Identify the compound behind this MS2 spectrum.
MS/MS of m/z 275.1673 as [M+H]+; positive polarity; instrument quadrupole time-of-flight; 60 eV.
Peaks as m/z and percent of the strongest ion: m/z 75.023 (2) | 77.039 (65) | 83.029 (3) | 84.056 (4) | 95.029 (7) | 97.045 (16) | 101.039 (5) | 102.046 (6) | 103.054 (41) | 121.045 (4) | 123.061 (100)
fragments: 123.061 C8H8F+, 121.045 C8H6F+, 103.054 C8H7+, 101.039 C8H5+, 97.045 C6H6F+, 95.029 C6H4F+, 84.056 C3H6N3+, 77.039 C6H5+
formula: C15H19FN4
groups: tertiary amine, benzene ring, pyrrolidine, aryl fluoride
smiles: Cc1nc(C2CCN(Cc3ccc(F)c(C)c3)C2)n[nH]1
